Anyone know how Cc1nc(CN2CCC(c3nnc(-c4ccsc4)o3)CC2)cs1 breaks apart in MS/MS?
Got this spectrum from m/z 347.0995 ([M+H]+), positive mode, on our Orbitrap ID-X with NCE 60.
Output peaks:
S, 30-100%: 70.9950	112.0218. M, 5-30%: 44.9794	82.0652	130.0326.
